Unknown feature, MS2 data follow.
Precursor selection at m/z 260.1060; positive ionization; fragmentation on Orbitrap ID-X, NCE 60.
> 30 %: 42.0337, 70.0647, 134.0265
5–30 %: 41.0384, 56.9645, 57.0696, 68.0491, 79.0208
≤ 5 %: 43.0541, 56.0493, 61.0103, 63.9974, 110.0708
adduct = [M+H]+
formula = C10H17N3O3S
smiles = CC(C)(C)c1nc(CN2CCCS2(=O)=O)no1
